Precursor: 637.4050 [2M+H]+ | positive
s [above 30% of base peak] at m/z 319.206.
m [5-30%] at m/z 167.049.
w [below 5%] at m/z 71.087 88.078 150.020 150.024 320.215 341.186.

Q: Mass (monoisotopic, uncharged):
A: 318.1977
Q: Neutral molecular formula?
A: C15H30N2O3S
Q: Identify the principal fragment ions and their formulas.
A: 167.049 C4H11N2O3S+, 150.024 C4H8NO3S+, 71.087 C5H11+
Q: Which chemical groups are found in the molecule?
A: sulfonamide; morpholine
Q: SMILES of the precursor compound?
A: CCC(C)(C)C1CCC(NS(=O)(=O)N2CCOCC2)CC1
Q: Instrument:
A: Bruker timsTOF Pro 2
Q: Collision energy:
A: stepped 20/40/60 eV
Q: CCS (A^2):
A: 258.1
